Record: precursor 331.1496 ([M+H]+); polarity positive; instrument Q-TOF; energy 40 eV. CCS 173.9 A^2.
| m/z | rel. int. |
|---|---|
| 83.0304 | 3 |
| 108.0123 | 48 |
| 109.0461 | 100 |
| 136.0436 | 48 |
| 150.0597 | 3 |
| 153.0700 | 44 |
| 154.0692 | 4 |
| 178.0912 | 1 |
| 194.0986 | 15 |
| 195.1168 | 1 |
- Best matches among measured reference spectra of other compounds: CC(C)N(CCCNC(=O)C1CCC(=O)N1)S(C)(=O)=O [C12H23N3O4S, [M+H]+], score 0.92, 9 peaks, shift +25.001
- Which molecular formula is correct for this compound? C15H23FN2O3S
- Which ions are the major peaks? 136.0436 C4H10NO2S+; 109.0461 C7H6F+; 108.0123 C2H6NO2S+
- Structure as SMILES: CC(C)N(CCCNC(=O)Cc1ccc(F)cc1)S(C)(=O)=O
